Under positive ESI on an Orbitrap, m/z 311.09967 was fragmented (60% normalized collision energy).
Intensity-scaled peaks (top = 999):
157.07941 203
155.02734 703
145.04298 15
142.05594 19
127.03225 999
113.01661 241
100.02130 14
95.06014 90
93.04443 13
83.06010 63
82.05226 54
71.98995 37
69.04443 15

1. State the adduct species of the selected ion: [M+H]+
2. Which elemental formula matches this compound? C13H18N4OS2
3. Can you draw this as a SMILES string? Cn1ccnc1SCC(=O)Nc1nc(C(C)(C)C)cs1
4. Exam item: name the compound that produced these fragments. N-(4-tert-butyl-1,3-thiazol-2-yl)-2-[(1-methyl-1H-imidazol-2-yl)sulfanyl]acetamide
